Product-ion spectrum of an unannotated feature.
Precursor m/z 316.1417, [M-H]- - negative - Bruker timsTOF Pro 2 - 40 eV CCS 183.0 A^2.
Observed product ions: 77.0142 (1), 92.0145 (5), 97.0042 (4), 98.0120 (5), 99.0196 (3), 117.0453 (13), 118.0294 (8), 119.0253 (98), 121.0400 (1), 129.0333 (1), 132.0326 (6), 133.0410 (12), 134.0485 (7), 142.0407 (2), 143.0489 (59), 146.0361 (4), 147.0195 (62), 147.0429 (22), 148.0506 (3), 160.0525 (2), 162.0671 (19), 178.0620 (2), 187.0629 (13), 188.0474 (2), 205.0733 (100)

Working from [M-H]-: M = 316.1417 + 1.0073 = 317.1490 Da.
For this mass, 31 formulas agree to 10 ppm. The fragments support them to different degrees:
C15H19N5O3 +0.6 ppm, 100%
C9H20N9O2P +3.8 ppm, 96%
C15H19F4N3 -8.0 ppm, 94%
C13H18F3N5O +8.3 ppm, 96%
best_formula=C15H19N5O3 ppm_error=+0.6 rdbe=9
The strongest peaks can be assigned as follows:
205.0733 C9H9N4O2-, loss of C6H9NO
187.0629 C9H7N4O-, loss of C6H11NO2
162.0671 C8H8N3O-, loss of C7H10N2O2
133.0410 C7H5N2O-, loss of C8H13N3O2
119.0253 C6H3N2O-, loss of C9H15N3O2
118.0294 C7H4NO-, loss of C8H14N4O2
117.0453 C7H5N2-, loss of C8H13N3O3
Fragments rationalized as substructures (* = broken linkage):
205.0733 *NC(=O)Cn1nc(C)c(C)c(C#N)c1=O
162.0671 *Cn1nc(C)c(C)c(C#N)c1=O
133.0410 *Cn1nc(C)c(C)c(*)c1=O
119.0253 *c1c(C)c(C)nn(*)c1=O
The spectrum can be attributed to 1-[2-(5-cyano-3,4-dimethyl-6-oxo-1,6-dihydropyridazin-1-yl)acetyl]-3-cyclopentylurea, C15H19N5O3, N(C(=O)NC(=O)Cn1nc(C)c(C)c(C#N)c1=O)C1CCCC1.
